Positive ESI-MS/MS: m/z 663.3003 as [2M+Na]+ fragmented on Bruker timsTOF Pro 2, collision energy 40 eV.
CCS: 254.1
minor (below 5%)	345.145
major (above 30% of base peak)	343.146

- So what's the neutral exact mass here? 320.1558
- Anyone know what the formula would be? C17H24N2O2S
